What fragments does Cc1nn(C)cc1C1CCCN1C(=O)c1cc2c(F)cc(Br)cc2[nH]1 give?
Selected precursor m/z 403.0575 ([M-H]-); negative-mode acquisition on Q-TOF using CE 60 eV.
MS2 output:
intense, > 30 %: m/z 78.919 [Br-]
moderate, 5–30 %: m/z 250.965 280.974 [C11H7BrFN2O-]
faint, ≤ 5 %: m/z 132.032 [C7H4N2O-] 249.999
